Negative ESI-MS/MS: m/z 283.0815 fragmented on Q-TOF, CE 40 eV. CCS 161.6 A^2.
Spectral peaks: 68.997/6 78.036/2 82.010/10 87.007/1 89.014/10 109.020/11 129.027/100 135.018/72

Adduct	[M-H]-
Formula	C12H11F3N4O
Smiles	O=C(Cn1ccc(C(F)(F)F)n1)NCc1cccnc1
